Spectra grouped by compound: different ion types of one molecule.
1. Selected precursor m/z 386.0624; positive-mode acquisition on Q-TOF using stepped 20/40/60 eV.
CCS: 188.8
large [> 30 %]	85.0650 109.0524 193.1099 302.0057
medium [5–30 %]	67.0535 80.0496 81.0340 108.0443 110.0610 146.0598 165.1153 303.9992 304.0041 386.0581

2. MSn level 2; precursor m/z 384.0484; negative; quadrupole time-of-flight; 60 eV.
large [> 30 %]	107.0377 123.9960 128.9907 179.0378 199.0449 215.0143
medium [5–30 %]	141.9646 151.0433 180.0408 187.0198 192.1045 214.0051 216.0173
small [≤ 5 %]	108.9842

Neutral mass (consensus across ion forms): 385.0551 from 386.0624 as [M+H]+, 385.0557 from 384.0484 as [M-H]-
1. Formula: C17H17ClFNO4S
2. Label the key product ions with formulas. from the [M+H]+ precursor, 302.0057 C12H10ClFNO3S+; 193.1099 C11H15NO2+; 165.1153 C10H15NO+; 109.0524 C6H7NO+; 85.0650 C5H9O+
3. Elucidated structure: O=S(=O)(Nc1cccc(OCC2CCCO2)c1)c1ccc(Cl)cc1F
